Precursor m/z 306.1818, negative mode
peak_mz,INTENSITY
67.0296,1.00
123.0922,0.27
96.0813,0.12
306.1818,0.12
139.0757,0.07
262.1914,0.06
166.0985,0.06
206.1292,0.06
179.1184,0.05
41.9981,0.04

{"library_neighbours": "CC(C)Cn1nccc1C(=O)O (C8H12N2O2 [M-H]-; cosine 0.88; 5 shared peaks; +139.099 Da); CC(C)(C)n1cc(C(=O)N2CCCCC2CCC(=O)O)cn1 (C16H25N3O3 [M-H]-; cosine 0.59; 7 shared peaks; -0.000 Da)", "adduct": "[M-H]-", "candidate_formulas": "C11H26ClN7O (+1.1 ppm), C16H25N3O3 (-1.7 ppm), C9H22FN9O2 (+3.3 ppm), C9H25N9OS (-3.9 ppm), C16H28ClF2N (+4.0 ppm); 7 CHNOPSFCl formulas within 5 ppm", "formula": "C16H25N3O3", "neutral_losses": "CO2 (carbon dioxide) to 262.1914", "smiles": "C(=O)(O)C1(NC(=O)c2cnn(C(C)(C)C)c2)CCCCCC1", "instrument": "Orbitrap ID-X", "collision_energy": "45% (normalized)"}
